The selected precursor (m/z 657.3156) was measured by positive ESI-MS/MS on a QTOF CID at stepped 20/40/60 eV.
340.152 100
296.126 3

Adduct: [2M+Na]+
Formula: C18H23NO4
Precursor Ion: C36H46N2NaO8+
Fragments: 340.152 C18H23NNaO4+
Smiles: COC(=O)CC1CCCN1C(=O)C1(c2ccccc2)CC(O)C1
